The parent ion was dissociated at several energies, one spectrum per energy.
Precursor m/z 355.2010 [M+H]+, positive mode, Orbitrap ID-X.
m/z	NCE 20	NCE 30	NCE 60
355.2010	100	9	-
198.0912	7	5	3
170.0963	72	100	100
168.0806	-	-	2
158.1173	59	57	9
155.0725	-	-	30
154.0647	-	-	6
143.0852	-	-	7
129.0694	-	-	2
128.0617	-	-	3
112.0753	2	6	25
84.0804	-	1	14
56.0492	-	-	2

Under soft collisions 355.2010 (C21H27N2O3+) leads; under hard collisions 170.0963 (C12H12N+) leads.
- Which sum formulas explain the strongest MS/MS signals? 170.0963 C12H12N+; 158.1173 C8H16NO2+; 155.0725 C11H9N+; 112.0753 C6H10NO+; 84.0804 C5H10N+
- Write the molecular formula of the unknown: C21H26N2O3
- Record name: ETHYL 1-{2-[1-(4-METHYLPHENYL)-1H-PYRROL-2-YL]ACETYL}PIPERIDINE-4-CARBOXYLATE
- Which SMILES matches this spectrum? CCOC(=O)C1CCN(C(=O)Cc2cccn2-c2ccc(C)cc2)CC1
